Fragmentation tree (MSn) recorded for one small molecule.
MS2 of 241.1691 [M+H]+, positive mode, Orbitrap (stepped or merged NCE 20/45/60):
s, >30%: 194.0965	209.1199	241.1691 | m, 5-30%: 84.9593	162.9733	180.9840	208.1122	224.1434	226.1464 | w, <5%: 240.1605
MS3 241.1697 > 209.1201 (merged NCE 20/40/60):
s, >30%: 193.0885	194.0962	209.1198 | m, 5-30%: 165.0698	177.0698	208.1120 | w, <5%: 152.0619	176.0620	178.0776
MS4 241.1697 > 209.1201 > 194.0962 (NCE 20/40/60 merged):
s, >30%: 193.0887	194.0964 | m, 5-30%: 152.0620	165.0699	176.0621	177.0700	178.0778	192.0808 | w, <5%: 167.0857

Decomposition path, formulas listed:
C16H21N2+ -(CH6N)-> C15H15N+ -(CH3)-> C14H12N+
Q: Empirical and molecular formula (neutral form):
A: C16H20N2
Q: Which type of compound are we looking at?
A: Biphenyls and derivatives
Q: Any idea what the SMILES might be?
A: c1(C)cc(-c2cc(C)c(N)c(C)c2)cc(C)c1N
Q: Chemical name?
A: 3,3',5,5'-Tetramethylbenzidine
